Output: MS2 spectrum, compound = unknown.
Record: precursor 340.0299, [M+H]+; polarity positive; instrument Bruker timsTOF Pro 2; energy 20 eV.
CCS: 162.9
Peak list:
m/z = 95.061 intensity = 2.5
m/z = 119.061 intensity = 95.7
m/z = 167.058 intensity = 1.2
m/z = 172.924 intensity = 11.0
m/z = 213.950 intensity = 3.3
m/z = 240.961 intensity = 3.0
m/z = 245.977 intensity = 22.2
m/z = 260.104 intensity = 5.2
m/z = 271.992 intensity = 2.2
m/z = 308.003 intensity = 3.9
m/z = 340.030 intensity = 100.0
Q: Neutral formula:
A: C13H14BrN3O3
Q: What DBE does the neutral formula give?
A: 8
Q: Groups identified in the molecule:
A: amide, methoxy, pyrrolidine, furan, imidazole, aryl bromide
Q: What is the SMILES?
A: COC1CC(c2ncc[nH]2)N(C(=O)c2ccoc2Br)C1
